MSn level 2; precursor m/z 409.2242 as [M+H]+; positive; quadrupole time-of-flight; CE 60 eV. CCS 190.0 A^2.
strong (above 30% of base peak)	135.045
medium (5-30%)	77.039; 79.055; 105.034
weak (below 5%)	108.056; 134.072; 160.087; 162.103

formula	C23H28N4O3
smiles	O=C(C1CCN(c2ncccn2)CC1)N(Cc1ccc2c(c1)OCO2)C1CCCC1
